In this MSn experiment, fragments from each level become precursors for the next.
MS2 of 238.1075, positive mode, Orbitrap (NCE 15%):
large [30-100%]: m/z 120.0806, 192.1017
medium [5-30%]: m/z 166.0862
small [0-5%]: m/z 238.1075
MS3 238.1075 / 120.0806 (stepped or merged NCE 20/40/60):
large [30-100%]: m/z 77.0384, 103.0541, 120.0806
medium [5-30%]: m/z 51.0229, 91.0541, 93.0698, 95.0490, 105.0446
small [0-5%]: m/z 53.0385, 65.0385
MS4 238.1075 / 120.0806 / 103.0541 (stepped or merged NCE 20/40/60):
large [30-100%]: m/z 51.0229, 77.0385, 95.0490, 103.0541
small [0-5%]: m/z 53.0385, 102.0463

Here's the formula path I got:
C12H16NO4+, minus C4H6O4 gives C8H10N+, minus H3N gives C8H7+
ADDUCT: [M+H]+
FORMULA: C12H15NO4
CLASS: Organic acids and derivatives / Carboxylic acids and derivatives
NAME: N-lactoyl-phenylalanine
SMILES: CC(O)C(=O)NC(Cc1ccccc1)C(=O)O
